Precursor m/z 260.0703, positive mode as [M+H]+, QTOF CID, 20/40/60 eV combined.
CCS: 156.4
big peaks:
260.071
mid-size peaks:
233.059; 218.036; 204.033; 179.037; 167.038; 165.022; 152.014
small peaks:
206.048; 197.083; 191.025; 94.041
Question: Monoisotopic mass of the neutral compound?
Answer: 259.0625
Question: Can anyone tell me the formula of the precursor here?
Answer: C12H11ClN5+
Question: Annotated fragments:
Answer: 167.038 C8H8ClN2+; 165.022 C8H6ClN2+; 152.014 C7H5ClN2+
Question: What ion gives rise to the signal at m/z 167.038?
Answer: C8H8ClN2+
Question: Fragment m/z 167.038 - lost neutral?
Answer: C4H3N3
Question: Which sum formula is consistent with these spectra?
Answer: C12H10ClN5
Question: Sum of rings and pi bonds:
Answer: 10
Question: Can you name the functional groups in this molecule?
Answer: aniline nitrogen; benzene ring; imidazole; aryl chloride
Question: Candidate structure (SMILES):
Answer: n1ccnc(N)c1-c1nc2cc(Cl)ccc2n1C
